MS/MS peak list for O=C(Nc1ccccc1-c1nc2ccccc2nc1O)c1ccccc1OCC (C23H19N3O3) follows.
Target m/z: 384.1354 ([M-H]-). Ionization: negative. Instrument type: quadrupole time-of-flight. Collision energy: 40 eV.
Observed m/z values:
- dominant [>30%]: 164.072 [C9H10NO2-],218.073 [C14H8N3-],235.075,308.084 [C20H10N3O-],337.086
- intermediate [5-30%]: 132.033,207.081,222.057 [C14H8NO2-],237.067,336.078 [C21H10N3O2-],355.096 [C21H13N3O3-],384.136 [C23H18N3O3-]
